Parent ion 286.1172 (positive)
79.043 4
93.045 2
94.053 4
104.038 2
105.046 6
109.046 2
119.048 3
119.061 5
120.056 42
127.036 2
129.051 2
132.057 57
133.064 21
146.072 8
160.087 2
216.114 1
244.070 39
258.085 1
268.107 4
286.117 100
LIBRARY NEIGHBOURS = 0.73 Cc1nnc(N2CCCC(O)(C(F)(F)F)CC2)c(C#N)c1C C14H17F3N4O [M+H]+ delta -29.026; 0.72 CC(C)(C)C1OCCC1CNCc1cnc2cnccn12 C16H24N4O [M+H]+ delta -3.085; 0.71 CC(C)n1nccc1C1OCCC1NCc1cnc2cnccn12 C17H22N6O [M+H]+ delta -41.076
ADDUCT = [M+H]+
FORMULA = C13H14F3N3O
FRAGMENTS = 268.107 C13H13F3N3+; 244.070 C10H9F3N3O+; 120.056 C6H6N3+
NEUTRAL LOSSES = H2O (water) to 268.107
SMILES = N#Cc1cnccc1N1CCCC(O)(C(F)(F)F)CC1
INSTRUMENT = Bruker timsTOF Pro 2
COLLISION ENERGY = 40 eV
CCS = 160.4
